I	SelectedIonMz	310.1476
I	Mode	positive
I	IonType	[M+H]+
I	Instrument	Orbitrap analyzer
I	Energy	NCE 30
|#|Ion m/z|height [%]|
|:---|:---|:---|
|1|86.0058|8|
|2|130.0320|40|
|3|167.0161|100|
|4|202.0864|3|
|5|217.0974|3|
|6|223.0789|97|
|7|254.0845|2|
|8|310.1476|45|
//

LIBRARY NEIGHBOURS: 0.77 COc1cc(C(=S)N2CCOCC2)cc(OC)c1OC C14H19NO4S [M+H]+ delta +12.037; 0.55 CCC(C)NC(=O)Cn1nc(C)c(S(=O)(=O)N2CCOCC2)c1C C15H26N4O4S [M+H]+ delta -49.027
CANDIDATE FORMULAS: C6H19ClF3N9 (-0.3 ppm), C14H17F2N5O (+0.7 ppm), C16H23NO3S (+1.5 ppm), C9H17F6N5 (+4.9 ppm); 14 CHNOPSFCl formulas within 5 ppm
FORMULA: C16H23NO3S
FRAGMENTS: 223.0789 C12H15O2S+; 167.0161 C8H7O2S+; 130.0320 C5H8NOS+; 86.0058 C3H4NS+
GROUPS: methoxy, benzene ring, morpholine
SMILES: CCCCOc1ccc(C(=S)N2CCOCC2)cc1OC
